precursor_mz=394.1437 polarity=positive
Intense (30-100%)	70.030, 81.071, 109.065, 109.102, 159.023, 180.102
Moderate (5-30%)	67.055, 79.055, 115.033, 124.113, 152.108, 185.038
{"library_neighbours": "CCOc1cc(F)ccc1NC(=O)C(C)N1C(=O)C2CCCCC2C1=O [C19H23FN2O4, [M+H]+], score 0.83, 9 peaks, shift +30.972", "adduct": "[M+H]+", "neutral_mass": "393.1358", "candidate_formulas": "C12H22F3N3O8 (+1.3 ppm), C18H23N3O5S (+1.5 ppm), C23H20FNO4 (-3.1 ppm), C11H23F4N7S2 (-7.2 ppm), C14H19N9O3S (+8.3 ppm); 129 CHNOPSFCl formulas within 10 ppm", "formula": "C18H23N3O5S", "precursor_ion": "C18H24N3O5S+", "groups": "ester; amide; imide; thiazole", "smiles": "C12CCCCC1C(=O)N(C(C)C(=O)Nc1nc(C)c(C(=O)OCC)s1)C2=O", "name": "ethyl 2-[2-(1,3-dioxo-octahydro-1H-isoindol-2-yl)propanamido]-4-methyl-1,3-thiazole-5-carboxylate", "instrument": "Bruker timsTOF Pro 2", "collision_energy": "60 eV", "ccs": "197.1"}
